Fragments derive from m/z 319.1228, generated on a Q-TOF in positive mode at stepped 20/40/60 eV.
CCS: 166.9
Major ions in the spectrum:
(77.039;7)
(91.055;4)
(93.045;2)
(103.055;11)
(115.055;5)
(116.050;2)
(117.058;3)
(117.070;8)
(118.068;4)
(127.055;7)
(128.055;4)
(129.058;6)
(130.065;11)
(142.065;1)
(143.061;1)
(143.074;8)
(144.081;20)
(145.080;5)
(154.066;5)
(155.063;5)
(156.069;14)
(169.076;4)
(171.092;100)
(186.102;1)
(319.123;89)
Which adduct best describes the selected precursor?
[M+H]+
Assign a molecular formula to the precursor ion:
C15H19N4O2S+
What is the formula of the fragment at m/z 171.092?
C11H11N2+
To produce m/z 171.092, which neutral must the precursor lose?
C4H8N2O2S
What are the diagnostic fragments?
91.055 = benzyl/tropylium, 77.039 = phenyl
Formula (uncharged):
C15H18N4O2S
Anyone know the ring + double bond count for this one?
9
Which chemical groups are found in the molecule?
nitrile; sulfonamide; benzene ring; pyrazole
Which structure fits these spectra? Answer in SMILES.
CC(NS(=O)(=O)CCCC#N)c1cccc(-n2cccn2)c1
